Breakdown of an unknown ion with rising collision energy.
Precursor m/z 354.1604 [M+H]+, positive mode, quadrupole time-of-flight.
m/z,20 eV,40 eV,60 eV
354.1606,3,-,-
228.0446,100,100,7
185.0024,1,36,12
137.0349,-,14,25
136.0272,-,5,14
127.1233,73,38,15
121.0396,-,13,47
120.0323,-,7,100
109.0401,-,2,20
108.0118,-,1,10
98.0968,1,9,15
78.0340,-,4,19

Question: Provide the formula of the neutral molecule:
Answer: C15H23N5O3S
Question: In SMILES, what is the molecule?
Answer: CN(C)S(=O)(=O)c1ccc(NC(=O)N2CCN(C3CC3)CC2)nc1
Question: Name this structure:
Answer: 4-cyclopropyl-N-[5-(dimethylsulfamoyl)pyridin-2-yl]piperazine-1-carboxamide
